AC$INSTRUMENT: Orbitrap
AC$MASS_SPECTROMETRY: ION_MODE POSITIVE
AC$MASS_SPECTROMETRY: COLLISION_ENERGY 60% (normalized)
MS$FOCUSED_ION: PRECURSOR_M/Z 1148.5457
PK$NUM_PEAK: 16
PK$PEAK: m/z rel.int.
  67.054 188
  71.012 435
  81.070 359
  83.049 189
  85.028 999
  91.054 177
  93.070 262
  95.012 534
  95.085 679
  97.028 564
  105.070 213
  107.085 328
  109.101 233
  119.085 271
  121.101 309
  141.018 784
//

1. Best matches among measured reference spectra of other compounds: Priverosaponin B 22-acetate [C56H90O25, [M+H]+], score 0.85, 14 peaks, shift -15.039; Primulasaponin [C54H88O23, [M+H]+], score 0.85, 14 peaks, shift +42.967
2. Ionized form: [M+NH4]+
3. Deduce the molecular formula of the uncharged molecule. C54H82O25
4. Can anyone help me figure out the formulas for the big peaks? 97.028 C5H5O2+, 95.012 C5H3O2+, 85.028 C4H5O2+
5. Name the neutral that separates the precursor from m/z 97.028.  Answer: C49H81NO23
6. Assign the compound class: Prenol lipids / Terpene glycosides
7. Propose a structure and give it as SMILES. CC1OC(OC2C(OC3C(OC4C(OC5CCC6(C)C(CCC7(C)C6CC=C6C8CC(C)(C(=O)O)CCC8(C)CCC67C)C5(C)C)OC(C(=O)O)C(O)C4O)OC(C(=O)O)C(O)C3O)OC(C(=O)O)C(O)C2O)C(O)C(O)C1O
